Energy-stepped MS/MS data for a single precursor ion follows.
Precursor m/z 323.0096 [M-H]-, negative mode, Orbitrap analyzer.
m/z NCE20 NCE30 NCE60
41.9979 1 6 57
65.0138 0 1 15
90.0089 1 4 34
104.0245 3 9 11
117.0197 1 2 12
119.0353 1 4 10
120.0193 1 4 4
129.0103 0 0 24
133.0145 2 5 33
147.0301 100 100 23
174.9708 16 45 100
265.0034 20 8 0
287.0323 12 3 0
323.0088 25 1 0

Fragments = 287.0323 C13H8ClN4O2-, 265.0034 C11H7Cl2N4-, 147.0301 C6H3N4O-, 133.0145 C5HN4O-, 119.0353 C5H3N4-, 117.0197 C5HN4-, 104.0245 C5H2N3-, 90.0089 C4N3-
Formula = C13H10Cl2N4O2
Smiles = Cc1cc(Cl)cc(Cl)c1OCC(=O)Nc1[nH]ncc1C#N
